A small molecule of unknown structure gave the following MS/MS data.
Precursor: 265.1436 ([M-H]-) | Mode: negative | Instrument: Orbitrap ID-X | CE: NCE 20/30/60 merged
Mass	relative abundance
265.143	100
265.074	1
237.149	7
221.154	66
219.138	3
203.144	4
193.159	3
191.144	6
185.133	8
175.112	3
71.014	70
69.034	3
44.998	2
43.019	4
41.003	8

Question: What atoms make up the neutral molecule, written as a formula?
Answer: C15H22O4
Question: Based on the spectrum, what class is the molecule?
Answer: Organoheterocyclic compounds / Naphthofurans
Question: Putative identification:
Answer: 1,9b-dihydroxy-6,6,9a-trimethyl-1,5,5a,7,8,9-hexahydrobenzo[e][2]benzofuran-3-one
Question: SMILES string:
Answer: CC1(C)CCCC2(C)C1CC=C1C(=O)OC(O)C12O
Question: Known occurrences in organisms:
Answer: Warburgia ugandensis
